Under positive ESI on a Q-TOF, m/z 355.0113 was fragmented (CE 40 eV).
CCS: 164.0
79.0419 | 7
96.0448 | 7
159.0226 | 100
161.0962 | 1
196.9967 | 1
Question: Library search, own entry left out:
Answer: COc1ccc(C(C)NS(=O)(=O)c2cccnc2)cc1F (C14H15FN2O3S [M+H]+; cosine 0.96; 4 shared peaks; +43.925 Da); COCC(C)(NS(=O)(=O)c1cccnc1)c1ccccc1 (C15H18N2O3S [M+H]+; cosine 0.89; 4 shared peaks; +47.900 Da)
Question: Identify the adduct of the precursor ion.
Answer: [M+H]+
Question: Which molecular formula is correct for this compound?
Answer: C14H15BrN2O2S
Question: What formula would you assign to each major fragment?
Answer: 159.0226 C5H7N2O2S+, 79.0419 C5H5N+
Question: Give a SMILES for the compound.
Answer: CC(C)(NS(=O)(=O)c1cccnc1)c1ccc(Br)cc1
